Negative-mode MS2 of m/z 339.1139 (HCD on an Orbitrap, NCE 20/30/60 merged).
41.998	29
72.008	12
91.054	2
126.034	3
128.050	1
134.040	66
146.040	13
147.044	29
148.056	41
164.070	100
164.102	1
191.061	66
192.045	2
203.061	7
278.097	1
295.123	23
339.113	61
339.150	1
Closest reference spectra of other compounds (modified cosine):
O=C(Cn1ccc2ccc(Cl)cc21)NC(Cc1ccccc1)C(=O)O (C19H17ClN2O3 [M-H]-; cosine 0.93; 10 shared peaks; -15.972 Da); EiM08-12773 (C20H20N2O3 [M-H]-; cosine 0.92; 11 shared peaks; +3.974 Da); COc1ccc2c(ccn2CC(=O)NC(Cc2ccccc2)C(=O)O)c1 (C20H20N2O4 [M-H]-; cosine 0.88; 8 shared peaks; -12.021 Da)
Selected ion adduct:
[M-H]-
What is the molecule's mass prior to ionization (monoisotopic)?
340.1223
State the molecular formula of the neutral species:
C19H17FN2O3
Characteristic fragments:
41.998 = cyanate
Structure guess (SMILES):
O=C(Cn1ccc2ccc(F)cc21)NC(Cc1ccccc1)C(=O)O
Name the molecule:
N-[(6-fluoro-1H-indol-1-yl)acetyl]-L-phenylalanine
